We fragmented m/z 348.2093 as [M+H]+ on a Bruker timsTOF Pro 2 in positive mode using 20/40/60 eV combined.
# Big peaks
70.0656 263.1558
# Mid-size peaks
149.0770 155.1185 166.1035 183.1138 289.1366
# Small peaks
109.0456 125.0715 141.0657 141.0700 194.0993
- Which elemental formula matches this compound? C19H26FN3O2
- Which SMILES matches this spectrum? CC(C)NC(=O)N1CCCC1C(=O)N1CCC(c2ccc(F)cc2)C1
